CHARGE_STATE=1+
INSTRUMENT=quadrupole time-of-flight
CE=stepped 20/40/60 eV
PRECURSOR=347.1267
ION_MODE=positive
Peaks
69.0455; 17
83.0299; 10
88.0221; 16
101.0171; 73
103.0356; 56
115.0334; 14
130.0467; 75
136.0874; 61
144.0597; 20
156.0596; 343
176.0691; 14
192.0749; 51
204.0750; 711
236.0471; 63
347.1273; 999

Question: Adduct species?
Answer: [M+H]+
Question: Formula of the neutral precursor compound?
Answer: C13H17F3N6S
Question: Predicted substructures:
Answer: aniline nitrogen, trifluoromethyl
Question: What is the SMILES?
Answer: CCc1nsc(N(C)Cc2nnc3n2CC(C(F)(F)F)CC3)n1
